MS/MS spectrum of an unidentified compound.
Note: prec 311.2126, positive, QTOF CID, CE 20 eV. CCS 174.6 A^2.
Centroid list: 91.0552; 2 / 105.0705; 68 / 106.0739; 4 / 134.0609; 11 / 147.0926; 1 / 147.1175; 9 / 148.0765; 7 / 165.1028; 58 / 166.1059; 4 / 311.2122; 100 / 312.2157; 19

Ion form [M+H]+; neutral M computed as 311.2126 - 1.0073 = 310.2053.
For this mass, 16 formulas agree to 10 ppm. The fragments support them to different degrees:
C17H27FN2O2 -1.1 ppm, 87%
C20H26N2O +2.6 ppm, 85%
C17H30N2OS -8.3 ppm, 85%
Candidate C20H26N2O preferred (+2.6 ppm, RDBE 9); candidates such as C17H27FN2O2 achieve the same coverage only with more heteroatom kinds.
MS2 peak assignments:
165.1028 C9H13N2O+, loss of C11H14
148.0765 C9H10NO+, loss of C11H17N
147.1175 C11H15+, loss of C9H12N2O
134.0609 C8H8NO+, loss of C12H19N
105.0705 C8H9+, loss of C12H18N2O
Structure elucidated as CCC(Cc1ccc(C)cc1)N(C)C(=O)c1ccc(CN)cc1; its formula is C20H26N2O.
